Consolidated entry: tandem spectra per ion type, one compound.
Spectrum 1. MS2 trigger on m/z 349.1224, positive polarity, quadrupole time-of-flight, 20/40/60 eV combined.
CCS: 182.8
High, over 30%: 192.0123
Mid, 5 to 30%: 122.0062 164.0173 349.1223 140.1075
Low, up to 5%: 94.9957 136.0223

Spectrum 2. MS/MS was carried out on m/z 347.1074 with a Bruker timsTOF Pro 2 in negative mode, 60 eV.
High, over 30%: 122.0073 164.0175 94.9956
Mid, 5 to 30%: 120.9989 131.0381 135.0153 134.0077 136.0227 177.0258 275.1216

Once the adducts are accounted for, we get 348.1151 from 349.1224 as [M+H]+, 348.1147 from 347.1074 as [M-H]-.
Q: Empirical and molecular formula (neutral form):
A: C17H20N2O4S
Q: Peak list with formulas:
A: from the [M-H]- precursor, 164.0175 C8H6NOS-; 135.0153 C7H5NS-; 131.0381 C8H5NO-; 122.0073 C6H4NS-; 120.9989 C6H3NS-
Q: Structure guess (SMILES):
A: O=C(O)CCC1CCCCN1C(=O)c1ccc2c(c1)NC(=O)CS2
